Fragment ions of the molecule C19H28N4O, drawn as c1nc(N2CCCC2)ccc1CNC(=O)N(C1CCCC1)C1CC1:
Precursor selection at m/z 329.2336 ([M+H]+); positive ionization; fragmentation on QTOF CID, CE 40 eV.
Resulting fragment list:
MZ = 162.0671 202.0982 204.1142
RA = 8 7 100
label = [C8H8N3O+] [C11H12N3O+] [C11H14N3O+]
Collision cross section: 190.7
